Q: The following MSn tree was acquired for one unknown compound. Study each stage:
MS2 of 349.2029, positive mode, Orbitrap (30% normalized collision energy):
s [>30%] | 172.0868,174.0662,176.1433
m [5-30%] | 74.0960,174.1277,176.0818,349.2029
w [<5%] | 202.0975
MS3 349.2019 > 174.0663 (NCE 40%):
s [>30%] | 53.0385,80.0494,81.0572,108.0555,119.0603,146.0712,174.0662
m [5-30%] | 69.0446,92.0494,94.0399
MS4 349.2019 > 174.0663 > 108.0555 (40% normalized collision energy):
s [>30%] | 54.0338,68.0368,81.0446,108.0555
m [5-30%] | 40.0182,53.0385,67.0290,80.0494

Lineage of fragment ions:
C21H25N4O+ -(C12H17N)-> C9H8N3O+
Ion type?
[M+H]+
Candidate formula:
C21H24N4O
Tentative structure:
C(=O)(c1c(C)nc2ccnn2c1C)N1CCCC(c2ccccc2)CC1
